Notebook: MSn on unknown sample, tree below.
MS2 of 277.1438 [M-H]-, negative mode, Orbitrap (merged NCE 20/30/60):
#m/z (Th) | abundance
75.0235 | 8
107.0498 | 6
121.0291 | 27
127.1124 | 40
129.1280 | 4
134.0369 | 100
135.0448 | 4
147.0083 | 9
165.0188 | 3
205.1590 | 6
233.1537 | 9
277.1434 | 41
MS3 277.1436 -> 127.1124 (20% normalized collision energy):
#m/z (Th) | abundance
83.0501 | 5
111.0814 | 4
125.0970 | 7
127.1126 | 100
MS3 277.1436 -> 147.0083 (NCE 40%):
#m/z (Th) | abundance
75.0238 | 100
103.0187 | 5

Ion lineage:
C16H21O4- -(C8H6O3)-> C8H15O-
C16H21O4- -(C8H18O)-> C8H3O3-
FORMULA: C16H22O4
CLASS: Benzene and substituted derivatives / Benzoic acids and derivatives
NAME: 2-[(2~{S})-2-ethylhexoxy]carbonylbenzoic acid
SMILES: CCCCC(CC)COC(=O)c1ccccc1C(=O)O
